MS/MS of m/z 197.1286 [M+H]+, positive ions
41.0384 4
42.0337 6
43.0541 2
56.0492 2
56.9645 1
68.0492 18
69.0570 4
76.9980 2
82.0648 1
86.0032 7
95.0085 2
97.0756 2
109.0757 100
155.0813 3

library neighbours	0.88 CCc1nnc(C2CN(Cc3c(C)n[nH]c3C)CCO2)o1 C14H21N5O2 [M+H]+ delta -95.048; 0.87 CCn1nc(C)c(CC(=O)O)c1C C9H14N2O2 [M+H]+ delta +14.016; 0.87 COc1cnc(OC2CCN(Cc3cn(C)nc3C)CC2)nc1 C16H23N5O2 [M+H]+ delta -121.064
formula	C10H16N2O2
fragments	109.0757 C6H9N2+, 41.0384 C3H5+
rdbe	4
smiles	Cc1nn(C(C)C)c(C)c1CC(=O)O
instrument	Orbitrap ID-X
collision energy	NCE 60%
